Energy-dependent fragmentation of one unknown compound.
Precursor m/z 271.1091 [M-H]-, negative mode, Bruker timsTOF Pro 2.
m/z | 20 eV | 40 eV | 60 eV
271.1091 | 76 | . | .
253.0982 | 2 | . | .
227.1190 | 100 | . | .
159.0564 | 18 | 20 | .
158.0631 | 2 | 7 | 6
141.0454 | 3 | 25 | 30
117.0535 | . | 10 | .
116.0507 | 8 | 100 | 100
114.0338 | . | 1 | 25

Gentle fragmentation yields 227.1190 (C14H15N2O-) as the main ion, while stronger fragmentation makes 116.0507 (C8H6N-) the main ion.
formula: C15H16N2O3
smiles: CC(NC(=O)c1cccc2cc[nH]c12)(C(=O)O)C1CC1
